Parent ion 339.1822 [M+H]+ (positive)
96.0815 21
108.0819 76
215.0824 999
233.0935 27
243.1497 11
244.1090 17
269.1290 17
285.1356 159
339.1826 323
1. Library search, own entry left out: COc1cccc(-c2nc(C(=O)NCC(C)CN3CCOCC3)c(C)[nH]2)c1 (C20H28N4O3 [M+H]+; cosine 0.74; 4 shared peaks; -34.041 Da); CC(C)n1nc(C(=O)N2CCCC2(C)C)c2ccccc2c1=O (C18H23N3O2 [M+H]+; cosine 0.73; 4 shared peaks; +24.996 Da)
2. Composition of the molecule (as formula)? C19H22N4O2
3. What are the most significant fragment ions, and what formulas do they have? 285.1356 C15H17N4O2+; 215.0824 C12H11N2O2+; 108.0819 C7H10N+
4. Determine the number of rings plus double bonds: 11
5. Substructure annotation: amide; methoxy; nitrile; benzene ring; pyrazole
6. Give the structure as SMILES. COc1ccc(C)cc1-n1ccc(C(=O)N(CCC#N)CC2CC2)n1
7. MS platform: Bruker timsTOF Pro 2
8. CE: 20 eV
9. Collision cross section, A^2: 183.3
